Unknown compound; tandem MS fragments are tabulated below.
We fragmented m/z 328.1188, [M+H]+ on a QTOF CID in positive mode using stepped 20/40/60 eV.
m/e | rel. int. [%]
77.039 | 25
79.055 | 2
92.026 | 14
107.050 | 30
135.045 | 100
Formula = C18H17NO5
Smiles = COC(=O)C1CN(C(=O)c2cccc(OC)c2)c2ccccc2O1
Name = methyl 4-(3-methoxybenzoyl)-3,4-dihydro-2H-1,4-benzoxazine-2-carboxylate
